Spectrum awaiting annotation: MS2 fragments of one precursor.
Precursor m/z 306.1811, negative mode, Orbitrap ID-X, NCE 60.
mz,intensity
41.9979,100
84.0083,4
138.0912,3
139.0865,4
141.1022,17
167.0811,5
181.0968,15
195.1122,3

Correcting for [M-H]-, the parent compound comes out at 306.1811 + 1.0073 = 307.1884 Da.
Entry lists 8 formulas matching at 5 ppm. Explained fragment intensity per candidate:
C10H26N7O2P -0.6 ppm, 100%
C9H22FN9O2 +1.1 ppm, 100%
C11H26ClN7O -1.2 ppm, 82%
C16H25N3O3 -4.0 ppm, 100%
C12H21N9O +4.8 ppm, 82%
Fragment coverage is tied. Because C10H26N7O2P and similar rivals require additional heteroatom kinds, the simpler C16H25N3O3 is chosen (-4.0 ppm; RDBE 6).
Peak-by-peak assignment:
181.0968 C9H13N2O2-, loss of C7H11NO
167.0811 C8H11N2O2-, loss of C8H13NO
141.1022 C7H13N2O-, loss of C9H11NO2
139.0865 C7H11N2O-, loss of C9H13NO2
41.9979 CNO-, loss of C15H24N2O2; cyanate
Proposed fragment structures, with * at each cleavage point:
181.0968 *N1C(=O)NC2(CCCCC2C)C1=O
141.1022 *N(*)CC(=O)NC1CCCC1
139.0865 *N(*)CC(=O)NC1CCCC1
Assigned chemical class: Organic acids and derivatives > Carboxylic acids and derivatives > Amino acids, peptides, and analogues
Pretty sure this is O=C1N(CC(=O)NC2CCCC2)C(=O)NC12CCCCC2C - formula checks out as C16H25N3O3.
